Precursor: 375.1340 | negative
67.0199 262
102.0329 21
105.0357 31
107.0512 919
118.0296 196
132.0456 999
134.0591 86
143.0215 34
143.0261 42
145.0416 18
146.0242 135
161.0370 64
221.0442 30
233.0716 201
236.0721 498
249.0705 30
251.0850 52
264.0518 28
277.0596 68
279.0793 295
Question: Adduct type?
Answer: [M-H]-
Question: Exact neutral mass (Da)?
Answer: 376.1423
Question: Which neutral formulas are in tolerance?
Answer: C22H20N2O4 (-2.7 ppm), C15H25F4O4P (-3.7 ppm), C13H16F4N8O (+7.9 ppm), C15H22F2N4O3S (+8.5 ppm); 110 CHNOPSFCl formulas within 10 ppm
Question: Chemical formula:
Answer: C22H20N2O4
Question: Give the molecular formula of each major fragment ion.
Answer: 236.0721 C15H10NO2-, 233.0716 C15H9N2O-, 132.0456 C8H6NO-, 107.0512 C7H7O-, 67.0199 C4H3O-
Question: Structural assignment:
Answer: Cc1cccc2c1OCCC2NC(=O)c1cccc(NC(=O)c2ccco2)c1
Question: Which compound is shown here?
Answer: N-(3-{[(4S)-8-methyl-3,4-dihydro-2H-1-benzopyran-4-yl]carbamoyl}phenyl)furan-2-carboxamide
Question: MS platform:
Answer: Bruker timsTOF Pro 2
Question: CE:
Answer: 60 eV
Question: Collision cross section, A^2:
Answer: 200.9
